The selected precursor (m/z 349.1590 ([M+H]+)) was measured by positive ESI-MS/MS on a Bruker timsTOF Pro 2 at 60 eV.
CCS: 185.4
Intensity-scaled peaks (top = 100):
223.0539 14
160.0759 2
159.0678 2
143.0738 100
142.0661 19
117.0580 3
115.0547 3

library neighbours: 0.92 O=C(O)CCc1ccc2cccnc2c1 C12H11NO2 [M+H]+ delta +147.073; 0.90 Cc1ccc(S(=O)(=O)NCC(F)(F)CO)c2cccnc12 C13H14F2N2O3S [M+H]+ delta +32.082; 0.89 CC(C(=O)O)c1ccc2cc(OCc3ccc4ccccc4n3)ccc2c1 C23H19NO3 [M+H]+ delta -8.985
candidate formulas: C18H22ClFN4 (+0.1 ppm), C15H25FN2O4S (-0.5 ppm), C12H23F3N2O6 (+2.6 ppm), C18H24N2O3S (+2.8 ppm), C12H25N6O2PS (+5.7 ppm); 66 CHNOPSFCl formulas within 10 ppm
formula: C18H24N2O3S
precursor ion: C18H25N2O3S+
fragments: 143.0738 C10H9N+; 142.0661 C10H8N+
rdbe: 8
smiles: Cc1ccc(S(=O)(=O)NCC2(C(O)C(C)C)CC2)c2cccnc12
